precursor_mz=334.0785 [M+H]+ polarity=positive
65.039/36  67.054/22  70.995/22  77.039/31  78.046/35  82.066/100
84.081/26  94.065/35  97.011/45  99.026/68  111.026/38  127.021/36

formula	C13H19NO5S2
precursor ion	C13H20NO5S2+
rdbe	5
groups	carboxylic acid, sulfonamide, morpholine, thiophene
smiles	Cc1cc(C)c(S(=O)(=O)N2CC(C)(C)OCC2C(=O)O)s1
instrument	Bruker timsTOF Pro 2
collision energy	60 eV
ccs	164.1
